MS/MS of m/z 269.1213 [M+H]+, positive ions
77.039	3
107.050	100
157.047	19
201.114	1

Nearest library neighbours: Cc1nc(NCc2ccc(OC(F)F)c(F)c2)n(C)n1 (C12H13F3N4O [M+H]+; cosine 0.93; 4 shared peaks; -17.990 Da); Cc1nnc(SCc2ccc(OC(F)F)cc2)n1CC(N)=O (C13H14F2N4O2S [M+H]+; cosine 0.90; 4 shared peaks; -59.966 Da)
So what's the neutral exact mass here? 268.1136
Which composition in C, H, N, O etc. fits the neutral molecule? C12H14F2N4O
Notes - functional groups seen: benzene ring
Which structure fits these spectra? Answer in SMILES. Cc1nc(NCc2ccc(OC(F)F)cc2)n(C)n1
Instrument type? Bruker timsTOF Pro 2
Collision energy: 40 eV
CCS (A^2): 156.5
